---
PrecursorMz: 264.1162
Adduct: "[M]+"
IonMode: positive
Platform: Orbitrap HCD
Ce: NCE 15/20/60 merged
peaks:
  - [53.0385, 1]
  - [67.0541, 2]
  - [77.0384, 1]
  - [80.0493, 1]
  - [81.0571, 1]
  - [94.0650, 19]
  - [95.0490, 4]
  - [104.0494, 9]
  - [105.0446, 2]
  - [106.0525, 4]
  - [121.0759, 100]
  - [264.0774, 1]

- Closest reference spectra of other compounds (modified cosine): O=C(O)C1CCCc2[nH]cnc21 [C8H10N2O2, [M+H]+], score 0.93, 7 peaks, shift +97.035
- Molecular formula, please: C13H18N3OS+
- MS2 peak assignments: 121.0759 C7H9N2+, 106.0525 C6H6N2+, 104.0494 C7H6N+, 94.0650 C6H8N+
- What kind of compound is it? Aminopyridines and derivatives
- In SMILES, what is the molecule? n1c(C)ccc(C[n+]2csc(CCO)c2C)c1N
